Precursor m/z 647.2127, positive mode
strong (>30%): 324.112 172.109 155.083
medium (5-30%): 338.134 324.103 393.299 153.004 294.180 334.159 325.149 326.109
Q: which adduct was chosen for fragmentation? [2M+H]+. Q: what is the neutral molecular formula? C15H18ClN3O3. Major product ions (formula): 324.112 C15H19ClN3O3+, 172.109 C7H14N3O2+, 155.083 C7H11N2O2+. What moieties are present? amide; primary amine; benzene ring; aryl chloride. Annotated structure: NC1CC(CNC(=O)C(=O)NC2COc3ccc(Cl)cc32)C1. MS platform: Bruker timsTOF Pro 2. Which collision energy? 40 eV. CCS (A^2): 234.0.
